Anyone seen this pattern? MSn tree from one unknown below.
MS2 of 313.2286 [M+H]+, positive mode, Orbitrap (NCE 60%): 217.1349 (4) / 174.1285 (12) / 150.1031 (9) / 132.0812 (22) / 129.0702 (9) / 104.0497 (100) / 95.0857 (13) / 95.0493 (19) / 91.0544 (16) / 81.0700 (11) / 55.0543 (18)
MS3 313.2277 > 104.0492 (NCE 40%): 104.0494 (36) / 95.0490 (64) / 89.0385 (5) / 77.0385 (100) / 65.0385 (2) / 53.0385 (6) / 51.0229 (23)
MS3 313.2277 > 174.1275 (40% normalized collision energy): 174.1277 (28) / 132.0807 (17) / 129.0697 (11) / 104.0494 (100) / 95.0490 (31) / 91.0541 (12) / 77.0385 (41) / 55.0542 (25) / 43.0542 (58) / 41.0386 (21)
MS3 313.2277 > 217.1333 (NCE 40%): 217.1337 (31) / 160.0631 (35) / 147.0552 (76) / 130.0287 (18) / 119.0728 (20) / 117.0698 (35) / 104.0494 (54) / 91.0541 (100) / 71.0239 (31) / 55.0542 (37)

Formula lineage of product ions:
C20H29N2O+ -(C13H23NO)-> C7H6N+
C20H29N2O+ -(C8H13NO)-> C12H16N+
C20H29N2O+ -(C7H12)-> C13H17N2O+
What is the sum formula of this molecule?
C20H28N2O
Putative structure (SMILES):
CCCCCC(=NNC(=O)C1C2CCCCC21)c1ccccc1
